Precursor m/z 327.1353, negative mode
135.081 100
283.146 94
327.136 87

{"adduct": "[M-H]-", "formula": "C18H20N2O4", "groups": "carboxylic acid; amide; benzene ring; pyridine", "smiles": "CC(C)c1ccccc1OCCNC(=O)c1ccc(C(=O)O)nc1", "instrument": "Bruker timsTOF Pro 2", "collision_energy": "20 eV", "ccs": "194.9"}
